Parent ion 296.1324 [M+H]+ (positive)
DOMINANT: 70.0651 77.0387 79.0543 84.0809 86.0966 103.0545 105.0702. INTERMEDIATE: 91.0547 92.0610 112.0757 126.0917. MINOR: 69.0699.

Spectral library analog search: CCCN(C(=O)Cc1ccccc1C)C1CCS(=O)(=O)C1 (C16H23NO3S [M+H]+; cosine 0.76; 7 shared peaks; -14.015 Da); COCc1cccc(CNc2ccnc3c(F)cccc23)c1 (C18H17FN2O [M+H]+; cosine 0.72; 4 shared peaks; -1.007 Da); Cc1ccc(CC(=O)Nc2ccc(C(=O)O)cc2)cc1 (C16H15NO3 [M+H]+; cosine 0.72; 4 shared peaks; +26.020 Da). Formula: C15H21NO3S. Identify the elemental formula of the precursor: C15H22NO3S+. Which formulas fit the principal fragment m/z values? 105.0702 C8H9+; 103.0545 C8H7+; 86.0966 C5H12N+; 84.0809 C5H10N+; 77.0387 C6H5+. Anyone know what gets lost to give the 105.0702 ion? C7H13NO3S. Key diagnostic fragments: 84.0809 = tetrahydropyridinium (piperidine type), 77.0387 = phenyl. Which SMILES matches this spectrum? c1(C)ccc(S(=O)(=O)CC(=O)N2CCCCC2)cc1C. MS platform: Bruker timsTOF Pro 2. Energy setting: 60 eV. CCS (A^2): 168.8.
